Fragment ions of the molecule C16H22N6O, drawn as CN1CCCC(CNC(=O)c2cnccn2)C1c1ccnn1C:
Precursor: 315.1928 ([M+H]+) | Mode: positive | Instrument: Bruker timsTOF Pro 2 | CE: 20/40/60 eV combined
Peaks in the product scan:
m=79.030 i=23
m=83.061 i=7
m=94.065 i=6
m=95.061 i=26
m=96.081 i=9
m=97.089 i=9
m=107.025 i=10
m=109.077 i=6
m=110.097 i=78
m=133.077 i=11
m=135.092 i=11
m=146.084 i=7
m=149.108 i=19
m=161.108 i=34
m=180.150 i=11
m=192.150 i=43
m=233.140 i=12
m=284.151 i=100
m=315.193 i=48
Ion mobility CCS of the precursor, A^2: 176.6
